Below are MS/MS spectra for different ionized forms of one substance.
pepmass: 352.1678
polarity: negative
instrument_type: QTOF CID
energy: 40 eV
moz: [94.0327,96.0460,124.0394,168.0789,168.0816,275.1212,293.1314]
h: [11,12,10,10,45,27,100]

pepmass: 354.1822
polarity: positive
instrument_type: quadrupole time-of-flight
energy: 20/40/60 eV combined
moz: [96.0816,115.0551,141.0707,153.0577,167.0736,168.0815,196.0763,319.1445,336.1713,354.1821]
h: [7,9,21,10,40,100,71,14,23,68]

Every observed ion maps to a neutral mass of 353.1751 from 352.1678 as [M-H]-, 353.1749 from 354.1822 as [M+H]+.
formula	C20H23N3O3
fragments	from the [M-H]- precursor, 293.1314 C18H17N2O2-; 275.1212 C18H15N2O-; 168.0816 C12H10N-; 124.0394 C6H6NO2-; 96.0460 C5H6NO-
name	2-{3-hydroxy-1-[5-(4-methylphenyl)pyridine-3-carbonyl]piperidin-3-yl}acetamide
smiles	C1N(C(=O)c2cncc(-c3ccc(C)cc3)c2)CCCC1(O)CC(N)=O
